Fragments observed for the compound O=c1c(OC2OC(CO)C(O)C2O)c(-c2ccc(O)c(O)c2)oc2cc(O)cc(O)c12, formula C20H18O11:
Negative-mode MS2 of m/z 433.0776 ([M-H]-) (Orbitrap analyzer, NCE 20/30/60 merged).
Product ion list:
strong (>30%): 255.0289 [C14H7O5-] 271.0237 [C14H7O6-] 300.0263 [C15H8O7-] 301.0340 [C15H9O7-] 433.0763 [C20H17O11-]
medium (5-30%): 151.0033 [C7H3O4-] 163.0037 [C8H3O4-] 243.0288
